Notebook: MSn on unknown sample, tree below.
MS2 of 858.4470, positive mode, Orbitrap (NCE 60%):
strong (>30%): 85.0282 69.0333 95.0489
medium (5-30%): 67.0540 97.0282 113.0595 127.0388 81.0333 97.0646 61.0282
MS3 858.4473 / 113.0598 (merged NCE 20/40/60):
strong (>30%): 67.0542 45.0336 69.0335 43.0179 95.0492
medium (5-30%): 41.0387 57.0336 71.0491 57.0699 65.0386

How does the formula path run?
C42H68NO17+, minus C36H59NO15 gives C6H9O2+
Q: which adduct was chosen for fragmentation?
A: [M+NH4]+
Q: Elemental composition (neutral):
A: C42H64O17
Q: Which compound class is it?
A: Steroids and steroid derivatives / Steroidal glycosides
Q: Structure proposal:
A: COC1CC(OC2CCC3(C)C(=CCC4C3CCC3(C)C(C5=CC(=O)OC5)CCC43O)C2)OC(C)C1OC1OC(COC2OC(CO)C(O)C(O)C2O)C(O)C(O)C1O
